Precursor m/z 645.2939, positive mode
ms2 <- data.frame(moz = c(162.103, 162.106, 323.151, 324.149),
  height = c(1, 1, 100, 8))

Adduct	[2M+H]+
Neutral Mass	322.1430
Formula	C18H18N4O2
Smiles	c1cccc2c(C(=O)NCc3nnc(C4CC4)n3C3CC3)coc12
Instrument	Bruker timsTOF Pro 2
Collision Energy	40 eV
Ccs	241.9
